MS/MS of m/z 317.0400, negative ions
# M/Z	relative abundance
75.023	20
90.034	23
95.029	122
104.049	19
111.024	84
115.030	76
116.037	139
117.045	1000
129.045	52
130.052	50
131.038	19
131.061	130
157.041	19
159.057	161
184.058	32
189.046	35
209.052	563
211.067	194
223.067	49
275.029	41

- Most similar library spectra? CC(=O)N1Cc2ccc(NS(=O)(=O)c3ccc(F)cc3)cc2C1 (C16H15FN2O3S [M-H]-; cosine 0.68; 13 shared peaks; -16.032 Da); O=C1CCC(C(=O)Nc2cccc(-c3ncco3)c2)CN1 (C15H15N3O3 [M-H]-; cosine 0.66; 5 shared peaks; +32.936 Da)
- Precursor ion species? [M-H]-
- Molecular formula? C15H11FN2O3S
- Report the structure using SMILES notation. c1cnc(-c2cccc(NS(=O)(=O)c3cccc(F)c3)c2)o1
- Instrument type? Bruker timsTOF Pro 2
- Energy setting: 60 eV
- CCS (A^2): 180.3
